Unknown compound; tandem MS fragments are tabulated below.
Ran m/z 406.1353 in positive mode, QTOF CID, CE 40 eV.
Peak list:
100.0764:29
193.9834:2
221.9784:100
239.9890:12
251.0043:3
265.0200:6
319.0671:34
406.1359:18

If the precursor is [M+H]+, then M = 406.1353 - 1.0073 = 405.1280 Da.
Elemental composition C20H24ClN3O2S (+0.6 ppm, RDBE 10), picked from 150 formulas within 10 ppm.
Assign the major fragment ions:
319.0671 C16H16ClN2OS+, loss of morpholine (C4H9NO)
265.0200 C12H10ClN2OS+, loss of C8H15NO
221.9784 C10H5ClNOS+, loss of C10H20N2O
100.0764 C5H10NO+, loss of C15H15ClN2OS; methylene-morpholinium
Observed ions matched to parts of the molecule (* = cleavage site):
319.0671 *CC1CCCN(C(=O)c2csc(-c3ccc(Cl)cc3)n2)C1
221.9784 *C(=O)c1csc(-c2ccc(Cl)cc2)n1
100.0764 *CN1CCOCC1
It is 4-{[(3R)-1-[2-(4-chlorophenyl)-1,3-thiazole-4-carbonyl]piperidin-3-yl]methyl}morpholine, C20H24ClN3O2S; SMILES string O=C(c1csc(-c2ccc(Cl)cc2)n1)N1CCCC(CN2CCOCC2)C1.
